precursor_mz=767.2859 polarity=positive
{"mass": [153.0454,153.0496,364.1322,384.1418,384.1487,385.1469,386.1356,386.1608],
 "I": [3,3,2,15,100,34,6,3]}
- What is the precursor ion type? [2M+H]+
- What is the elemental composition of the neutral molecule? C17H20F3N5S
- Functional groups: secondary amine, imidazole, thiazole, trifluoromethyl
- Predicted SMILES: Cc1cn2c(CNCC3CCc4nc(C(F)(F)F)cn4C3)c(C)nc2s1
- Which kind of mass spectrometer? Bruker timsTOF Pro 2
- Collision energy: 20/40 eV combined
- Collision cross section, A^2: 250.0
